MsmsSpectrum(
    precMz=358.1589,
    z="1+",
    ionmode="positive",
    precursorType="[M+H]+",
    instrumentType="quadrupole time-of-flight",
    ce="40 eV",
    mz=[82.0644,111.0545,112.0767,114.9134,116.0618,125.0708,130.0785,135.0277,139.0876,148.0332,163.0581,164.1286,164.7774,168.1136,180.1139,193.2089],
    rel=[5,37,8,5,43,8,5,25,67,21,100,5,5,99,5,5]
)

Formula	C19H23N3O2S
Smiles	Cc1noc(C2CCCN(C(=O)CSc3ccc4c(c3)CCC4)C2)n1
